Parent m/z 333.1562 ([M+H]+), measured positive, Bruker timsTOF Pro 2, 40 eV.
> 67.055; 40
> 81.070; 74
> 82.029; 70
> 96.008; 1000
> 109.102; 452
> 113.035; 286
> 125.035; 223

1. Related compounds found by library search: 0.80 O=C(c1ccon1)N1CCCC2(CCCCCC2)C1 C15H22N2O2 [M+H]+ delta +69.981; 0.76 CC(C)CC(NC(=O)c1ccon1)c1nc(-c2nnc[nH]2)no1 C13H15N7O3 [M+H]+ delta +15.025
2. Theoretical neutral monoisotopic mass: 332.1485
3. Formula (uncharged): C16H20N4O4
4. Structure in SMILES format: O=C(NCC1CCC(CNC(=O)c2ccon2)CC1)c1ccon1
